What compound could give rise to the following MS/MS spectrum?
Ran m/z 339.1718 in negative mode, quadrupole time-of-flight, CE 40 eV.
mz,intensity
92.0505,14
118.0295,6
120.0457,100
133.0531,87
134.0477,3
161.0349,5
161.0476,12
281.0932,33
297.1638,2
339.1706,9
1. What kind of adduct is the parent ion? [M-H]-
2. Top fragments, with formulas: 281.0932 C16H13N2O3-; 133.0531 C8H7NO-; 120.0457 C7H6NO-
3. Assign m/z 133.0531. C8H7NO-
4. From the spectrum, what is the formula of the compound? C20H24N2O3
5. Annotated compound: 4-acetamido-N-[1-(4-methoxyphenyl)-2-methylpropyl]benzamide
6. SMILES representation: c1cc(C(NC(=O)c2ccc(NC(C)=O)cc2)C(C)C)ccc1OC
